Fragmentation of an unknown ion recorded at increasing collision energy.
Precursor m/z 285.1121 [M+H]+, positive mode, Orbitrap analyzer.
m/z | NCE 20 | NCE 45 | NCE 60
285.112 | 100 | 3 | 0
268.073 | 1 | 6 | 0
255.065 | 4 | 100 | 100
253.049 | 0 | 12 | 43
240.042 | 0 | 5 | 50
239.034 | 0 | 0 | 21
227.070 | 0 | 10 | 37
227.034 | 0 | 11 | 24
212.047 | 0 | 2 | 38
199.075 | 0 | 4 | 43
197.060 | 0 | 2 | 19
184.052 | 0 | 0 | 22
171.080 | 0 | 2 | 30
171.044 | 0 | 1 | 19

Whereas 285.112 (C17H17O4+) is the most intense fragment under gentle conditions, 255.065 (C15H11O4+) prevails under harsh ones.
fragments: 255.065 C15H11O4+, 240.042 C14H8O4+, 227.070 C14H11O3+, 212.047 C13H8O3+, 199.075 C13H11O2+, 197.060 C13H9O2+, 171.044 C11H7O2+
formula: C17H16O4
class: Phenylpropanoids and polyketides > Coumarins and derivatives > Furanocoumarins
smiles: c1(C(C)(C)C=C)c2occc2c(OC)c2ccc(=O)oc12
name: Furopinnarin
main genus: Ruta
